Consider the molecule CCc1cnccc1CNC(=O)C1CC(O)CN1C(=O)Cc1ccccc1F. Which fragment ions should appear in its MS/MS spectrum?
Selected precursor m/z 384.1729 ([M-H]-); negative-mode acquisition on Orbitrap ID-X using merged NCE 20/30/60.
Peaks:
248.1406 100 C13H18N3O2-
129.0665 12 C5H9N2O2-
72.0449 11 C3H6NO-
41.9981 5 CNO-
384.1748 4
111.0558 4 C5H7N2O-
189.1033 4 C11H13N2O-
82.0293 3 C4H4NO-
127.0507 3 C5H7N2O2-
246.1248 3 C13H16N3O2-
230.1299 2 C13H16N3O-
84.0087 2 C3H2NO2-
135.0248 2 C8H4FO-
